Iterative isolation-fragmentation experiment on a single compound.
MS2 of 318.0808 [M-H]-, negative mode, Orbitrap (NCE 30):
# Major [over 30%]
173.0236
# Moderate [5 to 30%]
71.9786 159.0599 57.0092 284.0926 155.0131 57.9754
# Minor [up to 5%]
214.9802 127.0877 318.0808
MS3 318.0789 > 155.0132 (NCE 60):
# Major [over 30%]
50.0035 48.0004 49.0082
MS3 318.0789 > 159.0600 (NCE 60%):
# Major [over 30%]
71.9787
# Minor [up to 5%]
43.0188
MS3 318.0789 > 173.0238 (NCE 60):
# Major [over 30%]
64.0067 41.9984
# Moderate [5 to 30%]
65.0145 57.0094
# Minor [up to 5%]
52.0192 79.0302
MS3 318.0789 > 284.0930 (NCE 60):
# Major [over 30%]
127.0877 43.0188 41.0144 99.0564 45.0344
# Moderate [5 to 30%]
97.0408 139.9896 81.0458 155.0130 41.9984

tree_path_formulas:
C11H17ClN5O2S- -(C6H13NO2S)-> C5H4ClN4-
C11H17ClN5O2S- -(C5H6ClN3O)-> C6H11N2OS-
C11H17ClN5O2S- -(C6H11NOS)-> C5H6ClN4O-
C11H17ClN5O2S- -(H2S)-> C11H15ClN5O2-
1. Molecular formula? C11H18ClN5O2S
2. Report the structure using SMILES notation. S=C(NCCCOCC)NNC(=O)c1nn(C)cc1Cl
3. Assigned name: 2-[(4-chloro-1-methyl-1H-pyrazol-3-yl)carbonyl]-N-(3-ethoxypropyl)hydrazinecarbothioamide
